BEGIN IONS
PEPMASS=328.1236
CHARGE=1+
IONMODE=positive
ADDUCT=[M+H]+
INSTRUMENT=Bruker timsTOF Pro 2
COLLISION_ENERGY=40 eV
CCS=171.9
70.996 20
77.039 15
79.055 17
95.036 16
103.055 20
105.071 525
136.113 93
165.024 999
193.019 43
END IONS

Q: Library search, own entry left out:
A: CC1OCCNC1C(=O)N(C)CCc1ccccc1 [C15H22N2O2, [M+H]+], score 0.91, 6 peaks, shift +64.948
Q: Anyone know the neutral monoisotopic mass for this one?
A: 327.1154
Q: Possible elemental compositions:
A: C16H17N5OS (+2.9 ppm), C11H23FN3O3PS (-5.7 ppm), C13H23F2NO2S2 (+7.6 ppm), C10H19ClF5N3O (+8.1 ppm), C9H19F5N3O2P (+8.6 ppm); 50 CHNOPSFCl formulas within 10 ppm
Q: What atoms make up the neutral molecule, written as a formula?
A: C16H17N5OS
Q: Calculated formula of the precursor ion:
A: C16H18N5OS+
Q: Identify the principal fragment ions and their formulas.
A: 193.019 C7H5N4OS+, 165.024 C6H5N4S+, 136.113 C9H14N+, 105.071 C8H9+
Q: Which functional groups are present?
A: amide; benzene ring; thiazole
Q: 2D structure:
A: CN(CCc1ccccc1)C(=O)Cc1csc(-c2nnc[nH]2)n1
